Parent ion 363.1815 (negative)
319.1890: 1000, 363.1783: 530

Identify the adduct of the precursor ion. [M-H]-
Calc. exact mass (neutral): 364.1886
Candidate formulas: C20H28O6 (+0.5 ppm), C13H28N6O4S (-1.4 ppm), C21H24N4O2 (-3.2 ppm), C17H20N10 (+4.2 ppm), C21H29FO2S (+4.2 ppm); 26 CHNOPSFCl formulas within 5 ppm
Molecular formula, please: C20H28O6
Biosynthetic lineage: Terpenoids / Diterpenoids
Compound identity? Andrographic acid
Canonical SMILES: C=C1CCC2C(C)(CO)C(O)CCC2(C)C1C=CC(=CC(=O)O)C(=O)O
Known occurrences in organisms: Andrographis paniculata
Instrument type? Orbitrap ID-X
Energy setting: 20% (normalized)
